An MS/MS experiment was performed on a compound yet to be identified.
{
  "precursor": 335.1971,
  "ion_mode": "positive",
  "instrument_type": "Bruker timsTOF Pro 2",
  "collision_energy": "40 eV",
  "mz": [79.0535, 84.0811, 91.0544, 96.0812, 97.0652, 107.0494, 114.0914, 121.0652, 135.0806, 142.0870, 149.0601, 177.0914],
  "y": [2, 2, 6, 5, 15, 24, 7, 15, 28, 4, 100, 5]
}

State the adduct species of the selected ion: [M+H]+. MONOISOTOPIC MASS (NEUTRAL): 334.1893. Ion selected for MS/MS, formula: C18H27N2O4+. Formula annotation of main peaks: 177.0914 C11H13O2+, 149.0601 C9H9O2+, 135.0806 C9H11O+, 121.0652 C8H9O+, 114.0914 C6H12NO+, 107.0494 C7H7O+, 97.0652 C6H9O+, 91.0544 C7H7+. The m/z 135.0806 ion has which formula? C9H11O+. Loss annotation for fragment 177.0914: C7H14N2O2. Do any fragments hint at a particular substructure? 91.0544 = benzyl/tropylium. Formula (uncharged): C18H26N2O4. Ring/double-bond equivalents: 7. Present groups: amide, benzene ring. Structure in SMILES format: CCOc1ccccc1CCC(=O)NCC1(C(N)=O)CCOCC1.
